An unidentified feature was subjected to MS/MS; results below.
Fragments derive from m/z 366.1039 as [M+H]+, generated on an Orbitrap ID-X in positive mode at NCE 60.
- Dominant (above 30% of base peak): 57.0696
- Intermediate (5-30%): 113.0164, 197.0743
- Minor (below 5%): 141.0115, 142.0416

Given [M+H]+, one obtains M = 366.1039 - 1.0073 = 365.0966 Da.
Taking C17H20ClN3O2S from the 58 candidates at 5 ppm (+0.4 ppm error, RDBE 9).
Candidate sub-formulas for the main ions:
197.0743 C9H13N2OS+, loss of C8H8ClNO
113.0164 C4H5N2S+, loss of C13H16ClNO2
57.0696 C4H9+, loss of C13H12ClN3O2S; butyl cation
Observed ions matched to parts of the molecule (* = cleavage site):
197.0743 *Cc1csc(NC(=O)C(C)(C)C)n1
113.0164 *Cc1csc(N*)n1
57.0696 *C(C)(C)C
Match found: C17H20ClN3O2S / Cc1ccc(NC(=O)Cc2csc(NC(=O)C(C)(C)C)n2)cc1Cl
